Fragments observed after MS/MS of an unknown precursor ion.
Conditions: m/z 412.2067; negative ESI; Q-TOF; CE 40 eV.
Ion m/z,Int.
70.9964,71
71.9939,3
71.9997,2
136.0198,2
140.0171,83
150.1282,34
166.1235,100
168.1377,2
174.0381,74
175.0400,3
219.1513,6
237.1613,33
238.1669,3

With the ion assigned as [M-H]-, the free molecule has mass 412.2067 + 1.0073 = 413.2140.
Of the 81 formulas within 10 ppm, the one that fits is C23H31N3O2S (+0.7 ppm, RDBE 10).
Interpretation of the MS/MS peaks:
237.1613 C13H21N2O2-, loss of C10H9NS
219.1513 C13H19N2O-, loss of C10H11NOS
174.0381 C10H8NS-, loss of C13H22N2O2
166.1235 C10H16NO-, loss of C13H14N2OS
150.1282 C10H16N-, loss of C13H14N2O2S
Result: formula C23H31N3O2S, SMILES Cc1nc(-c2ccccc2)sc1C(C)NC(=O)N1CC(O)CC1C1CCCCC1
